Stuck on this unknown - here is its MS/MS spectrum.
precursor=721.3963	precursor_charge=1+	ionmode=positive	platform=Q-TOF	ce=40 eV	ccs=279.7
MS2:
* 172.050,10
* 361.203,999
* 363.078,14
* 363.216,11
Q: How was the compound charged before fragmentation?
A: [2M+H]+
Q: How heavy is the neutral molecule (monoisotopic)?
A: 360.1950
Q: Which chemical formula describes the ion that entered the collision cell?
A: C44H49N8O2+
Q: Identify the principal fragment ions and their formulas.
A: 361.203 C22H25N4O+
Q: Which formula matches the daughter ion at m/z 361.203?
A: C22H25N4O+
Q: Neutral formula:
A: C22H24N4O
Q: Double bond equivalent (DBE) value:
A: 13
Q: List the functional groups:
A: amide, benzene ring, piperidine
Q: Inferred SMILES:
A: CCc1ccc(C2CCN(C(=O)c3ccc(-c4ncn[nH]4)cc3)CC2)cc1
Q: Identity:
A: 4-(4-ethylphenyl)-1-[4-(1H-1,2,4-triazol-5-yl)benzoyl]piperidine
